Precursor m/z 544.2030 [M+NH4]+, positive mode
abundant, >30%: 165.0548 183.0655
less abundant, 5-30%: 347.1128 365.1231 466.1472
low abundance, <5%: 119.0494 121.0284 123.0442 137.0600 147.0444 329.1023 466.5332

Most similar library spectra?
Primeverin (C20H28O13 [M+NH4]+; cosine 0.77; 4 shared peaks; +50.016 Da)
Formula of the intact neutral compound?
C24H30O13
Product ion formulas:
466.1472 C22H26O11+; 183.0655 C9H11O4+; 165.0548 C9H9O3+
Chemical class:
Phenylpropanoids and polyketides > Tannins > Hydrolyzable tannins
What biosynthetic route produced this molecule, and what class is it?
Terpenoids / Monoterpenoids
Translate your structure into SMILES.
COc1ccc(C(=O)OC2C3C=COC(OC4OC(CO)C(O)C(O)C4O)C3C3(CO)OC23)cc1OC
Best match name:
6-O-Veratroylcatalpol
Family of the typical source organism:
Plantaginaceae
Instrument:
Orbitrap ID-X
Collision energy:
15% (normalized)
